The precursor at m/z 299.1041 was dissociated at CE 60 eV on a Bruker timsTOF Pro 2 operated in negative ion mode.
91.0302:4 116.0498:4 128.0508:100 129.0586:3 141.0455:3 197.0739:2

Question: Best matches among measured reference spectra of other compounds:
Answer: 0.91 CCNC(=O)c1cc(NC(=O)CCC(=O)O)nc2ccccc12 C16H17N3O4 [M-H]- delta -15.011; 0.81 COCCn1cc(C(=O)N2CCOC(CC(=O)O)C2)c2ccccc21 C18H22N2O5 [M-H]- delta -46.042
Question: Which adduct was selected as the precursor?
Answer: [M-H]-
Question: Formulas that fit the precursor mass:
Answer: C8H18ClFN6O3 (+0.3 ppm), C16H22ClFS (-0.3 ppm), C9H16N8O2S (-1.1 ppm), C16H16N2O4 (+1.2 ppm), C9H21FN4O2S2 (+7.9 ppm); 42 CHNOPSFCl formulas within 10 ppm
Question: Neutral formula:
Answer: C16H16N2O4
Question: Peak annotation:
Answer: 141.0455 C9H5N2-, 129.0586 C9H7N-, 128.0508 C9H6N-
Question: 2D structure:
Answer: O=C(O)CC1COCCN1C(=O)c1ccc2ncccc2c1
Question: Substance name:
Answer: 2-[4-(quinoline-6-carbonyl)morpholin-3-yl]acetic acid
